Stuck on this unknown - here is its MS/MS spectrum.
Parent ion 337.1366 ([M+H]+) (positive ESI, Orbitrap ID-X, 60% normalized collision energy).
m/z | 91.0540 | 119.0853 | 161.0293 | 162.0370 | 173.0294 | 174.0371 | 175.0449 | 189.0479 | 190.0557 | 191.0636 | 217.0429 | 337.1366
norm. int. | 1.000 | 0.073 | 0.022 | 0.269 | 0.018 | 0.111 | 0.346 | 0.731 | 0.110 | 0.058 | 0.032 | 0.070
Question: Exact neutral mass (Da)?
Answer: 336.1296
Question: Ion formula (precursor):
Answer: C20H21N2OS+
Question: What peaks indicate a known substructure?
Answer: 91.0540 = benzyl/tropylium
Question: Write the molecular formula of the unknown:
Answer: C20H20N2OS
Question: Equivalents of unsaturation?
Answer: 12
Question: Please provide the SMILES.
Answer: CCC(C(=O)NCc1ccnc(-c2cccs2)c1)c1ccccc1
